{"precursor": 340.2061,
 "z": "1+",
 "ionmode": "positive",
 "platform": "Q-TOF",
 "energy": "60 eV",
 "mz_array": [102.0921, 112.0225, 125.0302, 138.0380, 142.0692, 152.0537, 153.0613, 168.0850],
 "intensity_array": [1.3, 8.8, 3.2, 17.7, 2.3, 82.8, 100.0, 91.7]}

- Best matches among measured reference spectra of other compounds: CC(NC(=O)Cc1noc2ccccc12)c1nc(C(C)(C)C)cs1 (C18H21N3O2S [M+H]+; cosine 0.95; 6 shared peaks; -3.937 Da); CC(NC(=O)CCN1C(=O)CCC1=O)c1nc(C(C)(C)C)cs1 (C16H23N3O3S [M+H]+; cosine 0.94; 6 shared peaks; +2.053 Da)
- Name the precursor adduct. [M+H]+
- Best-fit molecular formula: C17H29N3O2S
- SMILES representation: CC(NC(=O)CCNC(=O)C(C)(C)C)c1nc(C(C)(C)C)cs1
